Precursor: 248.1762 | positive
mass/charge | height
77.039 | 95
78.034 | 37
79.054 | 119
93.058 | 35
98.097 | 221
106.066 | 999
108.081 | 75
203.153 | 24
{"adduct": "[M+H]+", "neutral_mass": "247.1685", "candidate_formulas": "C14H21N3O (+1.9 ppm), C11H22FN3O2 (-2.8 ppm), C12H26NO2P (-4.8 ppm), C13H26ClNO (-5.5 ppm); 5 CHNOPSFCl formulas within 10 ppm", "formula": "C14H21N3O", "fragments": "108.081 C7H10N+; 106.066 C7H8N+; 98.097 C6H12N+; 93.058 C6H7N+; 79.054 C6H7+; 78.034 C5H4N+; 77.039 C6H5+", "smiles": "Cc1ncccc1CN1CCCCC1(C)C(N)=O", "instrument": "Bruker timsTOF Pro 2", "collision_energy": "40 eV", "ccs": "157.3"}
